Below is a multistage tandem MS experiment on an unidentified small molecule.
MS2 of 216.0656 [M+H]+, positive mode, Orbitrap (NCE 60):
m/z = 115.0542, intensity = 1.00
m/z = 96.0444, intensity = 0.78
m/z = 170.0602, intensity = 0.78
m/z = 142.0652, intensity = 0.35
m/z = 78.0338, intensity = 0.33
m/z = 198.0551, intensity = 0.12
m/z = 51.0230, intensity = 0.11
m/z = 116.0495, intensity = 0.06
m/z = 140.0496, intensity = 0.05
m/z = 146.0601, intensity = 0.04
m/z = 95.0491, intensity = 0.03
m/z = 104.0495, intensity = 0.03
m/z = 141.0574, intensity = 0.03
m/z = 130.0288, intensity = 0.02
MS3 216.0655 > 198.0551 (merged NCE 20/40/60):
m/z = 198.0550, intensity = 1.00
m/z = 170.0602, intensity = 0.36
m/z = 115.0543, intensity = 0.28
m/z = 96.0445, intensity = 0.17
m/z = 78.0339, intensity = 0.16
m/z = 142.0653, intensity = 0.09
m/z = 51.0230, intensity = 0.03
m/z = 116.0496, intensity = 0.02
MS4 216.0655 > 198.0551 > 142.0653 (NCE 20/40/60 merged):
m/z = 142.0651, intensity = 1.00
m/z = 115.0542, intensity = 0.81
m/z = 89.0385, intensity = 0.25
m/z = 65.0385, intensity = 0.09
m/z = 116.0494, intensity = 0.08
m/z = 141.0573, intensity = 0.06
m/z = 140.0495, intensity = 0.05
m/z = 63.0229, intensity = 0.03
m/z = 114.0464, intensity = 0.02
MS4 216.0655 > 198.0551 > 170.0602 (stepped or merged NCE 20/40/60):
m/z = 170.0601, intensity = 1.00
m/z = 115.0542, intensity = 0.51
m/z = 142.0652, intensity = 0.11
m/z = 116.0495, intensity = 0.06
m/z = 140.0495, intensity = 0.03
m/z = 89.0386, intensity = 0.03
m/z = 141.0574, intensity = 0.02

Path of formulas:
C12H10NO3+ -(H2O)-> C12H8NO2+ -(C2O2)-> C10H8N+
C12H10NO3+ -(H2O)-> C12H8NO2+ -(CO)-> C11H8NO+
- What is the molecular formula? C12H9NO3
- Best-matching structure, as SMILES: c1ccc(C(=O)O)c(Oc2ccccn2)c1
- Name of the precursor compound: 2-(pyridin-2-yloxy)benzoic acid
